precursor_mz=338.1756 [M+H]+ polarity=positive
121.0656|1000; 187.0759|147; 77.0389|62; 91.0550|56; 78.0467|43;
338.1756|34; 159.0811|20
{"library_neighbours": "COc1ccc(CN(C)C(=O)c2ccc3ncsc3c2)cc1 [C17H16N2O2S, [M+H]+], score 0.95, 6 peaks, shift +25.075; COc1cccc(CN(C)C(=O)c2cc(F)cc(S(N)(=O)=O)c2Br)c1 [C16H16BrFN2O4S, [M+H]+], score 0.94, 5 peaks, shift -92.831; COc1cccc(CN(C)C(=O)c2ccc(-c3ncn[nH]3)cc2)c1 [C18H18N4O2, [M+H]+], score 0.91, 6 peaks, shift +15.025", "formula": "C21H23NO3", "precursor_ion": "C21H24NO3+", "groups": "amide; methoxy; benzene ring", "name": "(3'R,4S)-N-[(4-methoxyphenyl)methyl]-N-methyl-2,3-dihydrospiro[1-benzopyran-4,1'-cyclopropane]-3'-carboxamide", "smiles": "c1ccc2c(c1)OCCC21CC1C(=O)N(C)Cc1ccc(OC)cc1", "instrument": "Bruker timsTOF Pro 2", "collision_energy": "stepped 20/40/60 eV", "ccs": "180.8"}
